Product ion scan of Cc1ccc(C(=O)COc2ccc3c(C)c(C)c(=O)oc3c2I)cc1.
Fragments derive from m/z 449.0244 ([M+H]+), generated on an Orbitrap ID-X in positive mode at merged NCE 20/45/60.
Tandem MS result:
mz,intensity,formula
79.0541,12,C6H7+
105.0697,100,C8H9+
119.0489,24,C8H7O+
162.0674,11,C10H10O2+
287.9640,16,C10H9IO2+
315.9584,15,C11H9IO3+
316.9665,10,C11H10IO3+
449.0242,30,C20H18IO4+
